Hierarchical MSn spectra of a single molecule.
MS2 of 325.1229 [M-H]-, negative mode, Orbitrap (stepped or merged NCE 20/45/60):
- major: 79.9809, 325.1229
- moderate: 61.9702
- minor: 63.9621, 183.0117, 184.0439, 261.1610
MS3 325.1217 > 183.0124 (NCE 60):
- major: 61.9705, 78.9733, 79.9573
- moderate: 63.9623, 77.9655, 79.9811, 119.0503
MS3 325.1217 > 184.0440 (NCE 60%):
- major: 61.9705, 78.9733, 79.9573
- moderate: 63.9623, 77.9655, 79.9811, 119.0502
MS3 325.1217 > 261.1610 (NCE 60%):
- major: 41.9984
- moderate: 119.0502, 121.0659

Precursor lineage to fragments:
C15H21N2O4S- -(C7H14N2O)-> C8H7O3S-
C15H21N2O4S- -(C7H11NO2)-> C8H10NO2S-
FORMULA: C15H22N2O4S
SMILES: Cc1cc(C(=O)NC2CCCOCC2)cc(S(N)(=O)=O)c1C
